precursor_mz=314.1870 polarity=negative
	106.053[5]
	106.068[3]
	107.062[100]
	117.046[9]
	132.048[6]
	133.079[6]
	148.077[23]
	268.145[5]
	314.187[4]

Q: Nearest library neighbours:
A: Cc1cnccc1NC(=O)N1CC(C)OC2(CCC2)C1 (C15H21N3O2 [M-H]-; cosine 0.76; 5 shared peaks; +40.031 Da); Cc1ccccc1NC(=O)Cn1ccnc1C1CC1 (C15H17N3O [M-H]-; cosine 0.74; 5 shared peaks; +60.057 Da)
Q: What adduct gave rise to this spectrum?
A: [M-H]-
Q: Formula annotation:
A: C18H25N3O2
Q: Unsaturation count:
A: 8
Q: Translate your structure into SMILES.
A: COc1ccc(C(C)NCC2CCOC2c2ncc[nH]2)cc1C
Q: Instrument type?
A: Bruker timsTOF Pro 2
Q: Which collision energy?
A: 40 eV
Q: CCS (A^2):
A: 182.2
